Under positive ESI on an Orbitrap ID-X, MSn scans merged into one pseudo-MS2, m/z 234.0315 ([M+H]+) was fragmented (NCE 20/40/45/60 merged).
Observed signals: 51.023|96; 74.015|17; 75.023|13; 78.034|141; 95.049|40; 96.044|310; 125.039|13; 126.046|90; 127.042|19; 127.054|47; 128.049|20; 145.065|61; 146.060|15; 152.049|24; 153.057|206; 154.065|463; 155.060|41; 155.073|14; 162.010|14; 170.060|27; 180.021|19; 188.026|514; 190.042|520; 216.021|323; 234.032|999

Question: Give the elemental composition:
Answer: C12H8ClNO2
Question: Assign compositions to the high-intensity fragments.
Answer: 216.021 C12H7ClNO+, 190.042 C11H9ClN+, 188.026 C11H7ClN+, 154.065 C11H8N+, 153.057 C11H7N+, 95.049 C6H7O+, 78.034 C5H4N+
Question: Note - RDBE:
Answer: 9
Question: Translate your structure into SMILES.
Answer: O=C(O)c1cc(-c2ccccn2)ccc1Cl
